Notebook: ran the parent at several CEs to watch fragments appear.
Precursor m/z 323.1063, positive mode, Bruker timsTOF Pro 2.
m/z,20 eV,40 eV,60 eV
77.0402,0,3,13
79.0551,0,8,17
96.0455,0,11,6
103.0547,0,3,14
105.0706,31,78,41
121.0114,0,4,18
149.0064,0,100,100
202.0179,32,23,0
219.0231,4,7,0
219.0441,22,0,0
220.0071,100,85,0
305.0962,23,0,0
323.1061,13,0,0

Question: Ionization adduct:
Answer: [M+H]+
Question: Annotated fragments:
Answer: 305.0962 C15H17N2O3S+; 202.0179 C7H8NO4S+; 105.0706 C8H9+; 103.0547 C8H7+; 96.0455 C5H6NO+; 79.0551 C6H7+; 77.0402 C6H5+
Question: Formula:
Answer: C15H18N2O4S
Question: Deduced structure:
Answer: c1ccccc1C(C)NC(=O)CS(=O)(=O)Cc1cc(C)on1
